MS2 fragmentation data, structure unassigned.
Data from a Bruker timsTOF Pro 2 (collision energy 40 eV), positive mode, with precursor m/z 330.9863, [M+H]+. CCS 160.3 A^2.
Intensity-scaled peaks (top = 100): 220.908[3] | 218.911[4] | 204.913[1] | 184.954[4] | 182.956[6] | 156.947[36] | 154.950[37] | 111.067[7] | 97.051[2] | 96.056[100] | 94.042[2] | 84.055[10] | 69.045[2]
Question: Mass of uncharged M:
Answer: 329.9786
Question: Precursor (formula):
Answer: C10H12BrN4O2S+
Question: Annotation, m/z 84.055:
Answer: C3H6N3+
Question: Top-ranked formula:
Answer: C10H11BrN4O2S
Question: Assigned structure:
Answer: O=S(=O)(NCc1ncnn1C)c1ccccc1Br
